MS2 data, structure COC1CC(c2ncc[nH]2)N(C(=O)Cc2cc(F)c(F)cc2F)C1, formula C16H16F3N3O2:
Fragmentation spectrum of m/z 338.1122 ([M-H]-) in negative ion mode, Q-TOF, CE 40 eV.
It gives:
- BIG PEAKS: 134.0724	145.0275	166.0986	171.0065
- MID-SIZE PEAKS: 105.0465	107.0620	117.0453	125.0207	132.0567	151.0000	168.0265
- SMALL PEAKS: 92.0256
Collision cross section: 173.2
